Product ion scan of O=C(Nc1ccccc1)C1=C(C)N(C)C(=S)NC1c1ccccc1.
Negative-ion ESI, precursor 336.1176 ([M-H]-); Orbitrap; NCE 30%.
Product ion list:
high [>30%] | 57.975, 217.079
mid [5-30%] | 92.050, 144.045, 160.076, 183.092, 202.056, 243.059, 245.062, 263.118, 302.129, 336.116
low [<5%] | 144.081, 156.081, 277.133, 319.090
